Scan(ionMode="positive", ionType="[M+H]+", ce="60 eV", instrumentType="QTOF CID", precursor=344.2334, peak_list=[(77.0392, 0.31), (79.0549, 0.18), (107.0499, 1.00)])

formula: C20H29N3O2
smiles: O=C1NCCN1C1CCN(Cc2ccccc2OC2CCCC2)CC1
